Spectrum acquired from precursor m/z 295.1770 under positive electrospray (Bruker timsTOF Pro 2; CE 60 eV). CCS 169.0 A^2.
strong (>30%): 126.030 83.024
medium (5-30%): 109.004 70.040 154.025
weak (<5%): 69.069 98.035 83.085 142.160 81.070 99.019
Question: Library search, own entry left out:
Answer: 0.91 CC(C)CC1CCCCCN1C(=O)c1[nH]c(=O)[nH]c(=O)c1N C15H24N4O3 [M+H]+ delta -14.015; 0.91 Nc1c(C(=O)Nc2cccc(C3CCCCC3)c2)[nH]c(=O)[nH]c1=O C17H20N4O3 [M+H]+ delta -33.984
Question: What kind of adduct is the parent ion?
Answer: [M+H]+
Question: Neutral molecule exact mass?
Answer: 294.1692
Question: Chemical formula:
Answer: C14H22N4O3
Question: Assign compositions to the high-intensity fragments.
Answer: 154.025 C5H4N3O3+, 126.030 C4H4N3O2+, 109.004 C4HN2O2+, 98.035 C3H4N3O+, 83.024 C3H3N2O+, 69.069 C5H9+
Question: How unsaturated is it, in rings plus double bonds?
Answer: 6
Question: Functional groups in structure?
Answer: amide, piperidine, pyrimidine
Question: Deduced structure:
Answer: CC(C)CC1CCCCN1C(=O)c1[nH]c(=O)[nH]c(=O)c1N
